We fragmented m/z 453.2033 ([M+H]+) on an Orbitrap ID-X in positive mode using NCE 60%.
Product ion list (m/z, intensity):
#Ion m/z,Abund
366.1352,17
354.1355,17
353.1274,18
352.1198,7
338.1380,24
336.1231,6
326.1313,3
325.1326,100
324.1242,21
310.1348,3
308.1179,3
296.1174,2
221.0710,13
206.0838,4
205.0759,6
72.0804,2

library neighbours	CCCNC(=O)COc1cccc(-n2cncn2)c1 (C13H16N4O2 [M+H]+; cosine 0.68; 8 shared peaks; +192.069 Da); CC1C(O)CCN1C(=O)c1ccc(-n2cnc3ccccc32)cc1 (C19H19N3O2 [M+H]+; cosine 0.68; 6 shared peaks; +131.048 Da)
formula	C26H24N6O2
precursor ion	C26H25N6O2+
groups	amide, aniline nitrogen, benzene ring, pyrazole, pyrimidine
smiles	CC(C)NC(=O)COc1cccc(-c2nc(Nc3ccc4[nH]ncc4c3)c3ccccc3n2)c1
